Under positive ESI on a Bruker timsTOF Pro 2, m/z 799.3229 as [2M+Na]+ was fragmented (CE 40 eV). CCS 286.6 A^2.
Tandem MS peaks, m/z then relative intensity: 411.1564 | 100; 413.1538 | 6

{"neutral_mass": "388.1666", "formula": "C20H25ClN4O2", "precursor_ion": "C40H50Cl2N8NaO4+", "rdbe": "10"}
